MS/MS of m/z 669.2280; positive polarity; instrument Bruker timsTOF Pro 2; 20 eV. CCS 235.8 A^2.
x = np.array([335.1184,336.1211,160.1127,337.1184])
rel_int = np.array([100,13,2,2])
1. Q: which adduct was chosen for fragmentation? [2M+H]+
2. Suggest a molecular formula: C15H18N4O3S
3. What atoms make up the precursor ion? C30H37N8O6S2+
4. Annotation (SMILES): O=C(NCc1ccc(S(=O)(=O)N2CCCC2)cc1)c1cc[nH]n1
